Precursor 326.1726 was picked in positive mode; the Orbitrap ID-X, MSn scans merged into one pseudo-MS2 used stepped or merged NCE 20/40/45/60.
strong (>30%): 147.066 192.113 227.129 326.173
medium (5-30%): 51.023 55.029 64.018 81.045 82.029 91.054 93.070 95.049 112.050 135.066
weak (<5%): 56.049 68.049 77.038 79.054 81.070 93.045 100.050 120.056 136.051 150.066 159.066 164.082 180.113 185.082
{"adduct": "[M+H]+", "fragments": "227.129 C13H15N4+; 192.113 C10H14N3O+; 147.066 C7H7N4+", "formula": "C16H19N7O", "smiles": "Cn1c(C2C(C3CC3)CCN2c2ncnn3cccc23)n[nH]c1=O"}
